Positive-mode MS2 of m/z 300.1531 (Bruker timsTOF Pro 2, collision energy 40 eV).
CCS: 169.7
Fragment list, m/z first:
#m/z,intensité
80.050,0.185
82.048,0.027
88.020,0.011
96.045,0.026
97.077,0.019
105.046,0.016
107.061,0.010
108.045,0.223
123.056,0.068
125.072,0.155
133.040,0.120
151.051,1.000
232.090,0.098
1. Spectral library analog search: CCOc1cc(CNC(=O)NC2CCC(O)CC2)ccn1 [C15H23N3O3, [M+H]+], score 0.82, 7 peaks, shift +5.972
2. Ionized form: [M+H]+
3. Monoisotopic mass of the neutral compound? 299.1445
4. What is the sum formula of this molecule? C14H19F2N3O2
5. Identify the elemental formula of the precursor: C14H20F2N3O2+
6. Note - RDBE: 6
7. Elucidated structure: n1ccc(CNC(=O)NCC(F)F)cc1OC1CCCC1
